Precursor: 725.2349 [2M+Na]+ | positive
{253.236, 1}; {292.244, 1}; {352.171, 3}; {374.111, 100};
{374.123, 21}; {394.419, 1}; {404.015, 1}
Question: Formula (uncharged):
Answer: C18H22ClNO4
Question: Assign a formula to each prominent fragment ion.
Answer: 374.111 C18H22ClNNaO4+
Question: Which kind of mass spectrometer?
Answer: Bruker timsTOF Pro 2
Question: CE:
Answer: 20 eV
Question: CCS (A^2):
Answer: 262.7
